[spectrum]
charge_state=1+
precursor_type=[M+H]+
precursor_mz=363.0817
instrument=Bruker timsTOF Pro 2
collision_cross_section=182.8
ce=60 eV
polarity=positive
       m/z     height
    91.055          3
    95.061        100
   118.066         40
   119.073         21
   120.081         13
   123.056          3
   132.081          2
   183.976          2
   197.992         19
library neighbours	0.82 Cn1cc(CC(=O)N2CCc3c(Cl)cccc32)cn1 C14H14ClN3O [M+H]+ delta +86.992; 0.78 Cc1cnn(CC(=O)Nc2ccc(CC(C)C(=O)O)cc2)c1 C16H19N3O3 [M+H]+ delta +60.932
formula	C16H19BrN4O
fragments	197.992 C8H9BrN+, 120.081 C8H10N+, 119.073 C8H9N+, 118.066 C8H8N+, 95.061 C5H7N2+
smiles	c1c(Br)cccc1N1CCN(C(=O)Cc2cc(C)[nH]n2)CC1
